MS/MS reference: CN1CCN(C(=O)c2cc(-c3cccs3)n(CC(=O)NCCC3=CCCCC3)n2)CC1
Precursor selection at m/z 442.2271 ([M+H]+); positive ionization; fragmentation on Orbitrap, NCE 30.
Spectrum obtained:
below 5%	67.0538 101.1070 111.0911 335.1173
5-30%	109.1008
above 30% of base peak	317.1065 334.1332 346.1330 442.2268
